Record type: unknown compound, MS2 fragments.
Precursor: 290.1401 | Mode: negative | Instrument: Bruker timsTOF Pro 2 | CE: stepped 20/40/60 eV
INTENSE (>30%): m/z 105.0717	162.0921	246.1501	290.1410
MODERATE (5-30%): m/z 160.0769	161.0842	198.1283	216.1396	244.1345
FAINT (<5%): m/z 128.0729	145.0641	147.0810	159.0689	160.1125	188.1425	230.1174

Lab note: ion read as [M-H]-, so M = 290.1401 + 1.0073 = 291.1474 Da.
Within 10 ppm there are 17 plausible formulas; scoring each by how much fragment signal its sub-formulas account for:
C16H21NO4 +1.1 ppm, 100%
C9H21N7O2S -1.3 ppm, 87%
C10H22N5O3P +4.6 ppm, 89%
C9H18FN7O3 +6.4 ppm, 100%
C14H20F3NO2 +9.5 ppm, 91%
Equal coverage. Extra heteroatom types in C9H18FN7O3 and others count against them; C16H21NO4 stands (+1.1 ppm, RDBE 7).
Assigned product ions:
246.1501 C15H20NO2-, loss of carbon dioxide (CO2)
244.1345 C15H18NO2-, loss of formic acid (or H2O + CO) (CH2O2)
216.1396 C14H18NO-, loss of C2H2O3
198.1283 C14H16N-, loss of C2H4O4
162.0921 C10H12NO-, loss of C6H8O3
160.0769 C10H10NO-, loss of C6H10O3
147.0810 C10H11O-, loss of C6H9NO3
105.0717 C8H9-, loss of C8H11NO4
Putative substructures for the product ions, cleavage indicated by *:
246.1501 *CN(C(=O)c1cc(C)ccc1C)C1CCOCC1
244.1345 *CN(C(=O)c1cc(C)ccc1C)C1CCOCC1
162.0921 *CN(*)C(=O)c1cc(C)ccc1C
160.0769 *CN(*)C(=O)c1cc(C)ccc1C
Conclusion: 2-[1-(2,5-dimethylphenyl)-N-(oxan-4-yl)formamido]acetic acid, C16H21NO4, Cc1ccc(C)c(C(=O)N(CC(=O)O)C2CCOCC2)c1.
Isomeric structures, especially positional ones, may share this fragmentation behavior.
